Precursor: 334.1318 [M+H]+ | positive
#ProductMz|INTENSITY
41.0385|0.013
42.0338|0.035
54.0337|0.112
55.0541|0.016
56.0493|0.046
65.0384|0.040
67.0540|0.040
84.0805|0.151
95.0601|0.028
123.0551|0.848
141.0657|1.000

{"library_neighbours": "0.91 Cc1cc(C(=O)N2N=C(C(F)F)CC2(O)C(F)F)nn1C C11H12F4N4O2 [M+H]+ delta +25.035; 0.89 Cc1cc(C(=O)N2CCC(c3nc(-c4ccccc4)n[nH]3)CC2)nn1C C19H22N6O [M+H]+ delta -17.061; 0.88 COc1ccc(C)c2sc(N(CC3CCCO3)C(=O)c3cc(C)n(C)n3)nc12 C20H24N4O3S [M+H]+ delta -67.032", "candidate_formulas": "C17H20ClN3O2 (+0.4 ppm), C16H20N3O3P (+0.9 ppm), C15H19N5O2S (-4.3 ppm); 26 CHNOPSFCl formulas within 5 ppm", "formula": "C17H20ClN3O2", "fragments": "123.0551 C6H7N2O+, 84.0805 C5H10N+, 54.0337 C3H4N+", "smiles": "C1CC(Oc2ccccc2Cl)CCN1C(=O)c1n[nH]c(C)c1C", "instrument": "Orbitrap ID-X", "collision_energy": "60% (normalized)"}
